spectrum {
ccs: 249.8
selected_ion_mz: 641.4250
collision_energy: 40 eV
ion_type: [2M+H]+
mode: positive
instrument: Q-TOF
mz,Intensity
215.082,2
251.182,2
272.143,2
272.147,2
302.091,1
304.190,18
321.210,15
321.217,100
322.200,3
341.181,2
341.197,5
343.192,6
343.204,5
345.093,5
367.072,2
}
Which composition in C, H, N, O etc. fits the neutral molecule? C18H28N2O3. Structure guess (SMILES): COc1ccc(CCC2CCCCN2C(=O)CCN)cc1OC. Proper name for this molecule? 3-amino-1-{2-[2-(3,4-dimethoxyphenyl)ethyl]piperidin-1-yl}propan-1-one.
